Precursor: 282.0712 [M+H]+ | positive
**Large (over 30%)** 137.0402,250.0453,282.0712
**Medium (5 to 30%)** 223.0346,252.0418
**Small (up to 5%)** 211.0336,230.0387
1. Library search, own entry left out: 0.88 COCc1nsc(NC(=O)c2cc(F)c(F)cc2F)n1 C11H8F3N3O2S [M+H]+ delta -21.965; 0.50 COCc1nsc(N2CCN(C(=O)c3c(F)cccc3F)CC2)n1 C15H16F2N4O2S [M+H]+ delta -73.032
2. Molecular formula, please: C12H12FN3O2S
3. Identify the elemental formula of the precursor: C12H13FN3O2S+
4. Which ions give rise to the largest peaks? 250.0453 C11H9FN3OS+; 230.0387 C11H8N3OS+; 137.0402 C8H6FO+
5. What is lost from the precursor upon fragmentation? CH4O (methanol) to 250.0453
6. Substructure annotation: amide; methoxy; benzene ring; aryl fluoride
7. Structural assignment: COCc1nsc(NC(=O)c2cc(C)ccc2F)n1
8. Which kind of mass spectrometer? Bruker timsTOF Pro 2
9. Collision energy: 20 eV
10. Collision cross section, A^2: 157.7
